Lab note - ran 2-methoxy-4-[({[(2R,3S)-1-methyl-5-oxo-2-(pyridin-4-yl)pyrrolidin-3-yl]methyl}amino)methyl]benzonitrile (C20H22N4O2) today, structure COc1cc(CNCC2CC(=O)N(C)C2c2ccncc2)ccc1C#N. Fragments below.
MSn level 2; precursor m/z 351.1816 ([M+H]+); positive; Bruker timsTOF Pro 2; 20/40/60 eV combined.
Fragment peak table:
351.1819 / 100 = C20H23N4O2+; 189.1026 / 95 = C11H13N2O+; 146.0605 / 71 = C9H8NO+; 130.0655 / 60 = C9H8N+; 161.1076 / 22 = C10H13N2+; 80.0501 / 19 = C5H6N+; 177.1026 / 16 = C10H13N2O+; 158.0606 / 14 = C10H8NO+; 105.0453 / 14 = C6H5N2+; 132.0775 / 12; 118.0654 / 10 = C8H8N+; 175.0873 / 9 = C10H11N2O+
CCS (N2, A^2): 181.8
